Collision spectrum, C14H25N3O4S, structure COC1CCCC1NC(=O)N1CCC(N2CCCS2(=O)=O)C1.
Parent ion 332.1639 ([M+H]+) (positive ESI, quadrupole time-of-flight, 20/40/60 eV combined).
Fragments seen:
70.065/28%
82.065/17%
174.059/35%
189.033/21%
191.085/71%
217.065/37%
300.138/100%
332.164/86%
CCS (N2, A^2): 169.9
